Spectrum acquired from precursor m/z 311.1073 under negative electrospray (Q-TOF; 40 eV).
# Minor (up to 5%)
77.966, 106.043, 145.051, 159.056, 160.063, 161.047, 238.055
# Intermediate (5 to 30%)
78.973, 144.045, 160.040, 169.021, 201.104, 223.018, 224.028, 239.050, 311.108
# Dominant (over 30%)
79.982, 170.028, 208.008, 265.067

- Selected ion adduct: [M-H]-
- Best-fit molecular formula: C14H20N2O4S
- Structural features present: amide, sulfonamide, benzene ring
- Compound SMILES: CCOC1CC(NC(=O)c2cc(C)ccc2S(N)(=O)=O)C1
